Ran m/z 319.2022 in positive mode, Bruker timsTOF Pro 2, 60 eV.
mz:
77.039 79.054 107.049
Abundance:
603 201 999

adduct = [M+H]+
formula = C18H26N2O3
fragments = 107.049 C7H7O+, 79.054 C6H7+, 77.039 C6H5+
diagnostic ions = 77.039 = phenyl
smiles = CC1CN(Cc2cccc(OC3CCCC3)c2)CC(C(N)=O)O1
